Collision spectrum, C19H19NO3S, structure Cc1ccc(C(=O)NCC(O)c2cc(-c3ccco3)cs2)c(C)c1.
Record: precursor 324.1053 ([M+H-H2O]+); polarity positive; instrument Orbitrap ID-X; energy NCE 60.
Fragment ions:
ProductMz	79.054	95.049	103.054	105.070	123.080	133.065
Rel. Int.	9	2	5	70	13	100
